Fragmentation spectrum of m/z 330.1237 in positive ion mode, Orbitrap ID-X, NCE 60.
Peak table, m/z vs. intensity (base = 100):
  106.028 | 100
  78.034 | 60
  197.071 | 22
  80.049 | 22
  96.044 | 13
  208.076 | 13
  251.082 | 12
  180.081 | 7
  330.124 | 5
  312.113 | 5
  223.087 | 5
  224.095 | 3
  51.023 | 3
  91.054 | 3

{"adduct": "[M+H]+", "candidate_formulas": "C20H15N3O2 (0.0 ppm), C10H13F2N9O2 (+1.2 ppm), C10H21F2N5OS2 (+2.6 ppm), C10H24N3O5PS (-3.1 ppm); 28 CHNOPSFCl formulas within 5 ppm", "formula": "C20H15N3O2", "precursor_ion": "C20H16N3O2+", "fragments": "208.076 C14H10NO+, 197.071 C12H9N2O+, 106.028 C6H4NO+, 80.049 C5H6N+, 78.034 C5H4N+", "diagnostic_ions": "91.054 = benzyl/tropylium", "rdbe": "15", "smiles": "c1ccc(C(=O)Nc2ccc(N3Cc4ccccc4C3=O)cc2)cn1"}
